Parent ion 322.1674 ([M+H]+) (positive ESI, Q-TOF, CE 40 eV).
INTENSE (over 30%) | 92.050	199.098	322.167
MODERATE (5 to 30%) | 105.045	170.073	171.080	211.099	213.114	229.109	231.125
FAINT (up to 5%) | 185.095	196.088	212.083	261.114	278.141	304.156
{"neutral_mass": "321.1590", "precursor_ion": "C18H20N5O+", "fragments": "229.109 C12H13N4O+; 199.098 C11H11N4+; 92.050 C6H6N+", "formula": "C18H19N5O", "rdbe": "12", "groups": "alcohol, aniline nitrogen, pyridine, pyrimidine", "smiles": "Cc1cc(N(CCO)Cc2cccnc2)nc(-c2ccccn2)n1"}
